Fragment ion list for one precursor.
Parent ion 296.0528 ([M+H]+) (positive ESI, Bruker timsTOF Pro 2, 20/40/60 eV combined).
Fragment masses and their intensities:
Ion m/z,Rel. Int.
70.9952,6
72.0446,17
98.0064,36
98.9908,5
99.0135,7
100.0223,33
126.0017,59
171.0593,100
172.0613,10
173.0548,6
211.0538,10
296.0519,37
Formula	C12H13N3O2S2
Name	1-[2-(1,3-thiazol-2-yl)morpholin-4-yl]-2-(1,3-thiazol-5-yl)ethan-1-one
Smiles	O=C(Cc1cncs1)N1CCOC(c2nccs2)C1
